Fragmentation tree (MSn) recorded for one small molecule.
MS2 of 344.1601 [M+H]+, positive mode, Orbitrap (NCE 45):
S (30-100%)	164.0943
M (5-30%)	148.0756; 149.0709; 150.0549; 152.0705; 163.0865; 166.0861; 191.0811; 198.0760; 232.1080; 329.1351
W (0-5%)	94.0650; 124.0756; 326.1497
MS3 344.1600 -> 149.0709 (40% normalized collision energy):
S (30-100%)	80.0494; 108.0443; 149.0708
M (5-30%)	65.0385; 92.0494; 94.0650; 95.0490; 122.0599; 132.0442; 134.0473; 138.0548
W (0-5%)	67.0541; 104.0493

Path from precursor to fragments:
C18H22N3O4+ -(C10H13NO3)-> C8H9N2O+
What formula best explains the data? C18H21N3O4
Structure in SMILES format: CN1CCOc2ccc(NC(=O)c3coc(C4CCOCC4)n3)cc21
